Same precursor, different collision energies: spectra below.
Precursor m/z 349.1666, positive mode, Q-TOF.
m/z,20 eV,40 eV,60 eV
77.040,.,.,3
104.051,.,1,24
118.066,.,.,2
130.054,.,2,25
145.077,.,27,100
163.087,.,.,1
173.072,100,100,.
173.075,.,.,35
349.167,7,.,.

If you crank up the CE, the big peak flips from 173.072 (C10H9N2O+) to 145.077 (C9H9N2+).
{"adduct": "[M+H]+", "fragments": "173.072 C10H9N2O+; 145.077 C9H9N2+; 130.054 C8H6N2+; 104.051 C7H6N+", "formula": "C20H20N4O2", "smiles": "Cc1nc2cc(C(=O)Nc3ccccc3N3CCCC3=O)ccc2n1C"}
